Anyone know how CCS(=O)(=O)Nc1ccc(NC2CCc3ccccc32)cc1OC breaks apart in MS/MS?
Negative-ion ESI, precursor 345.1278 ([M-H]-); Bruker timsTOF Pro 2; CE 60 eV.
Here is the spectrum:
63.962/100 O2S-; 92.997/13; 93.002/69 C2H5O2S-; 105.036/4 C7H5O-; 121.039/49; 121.043/49
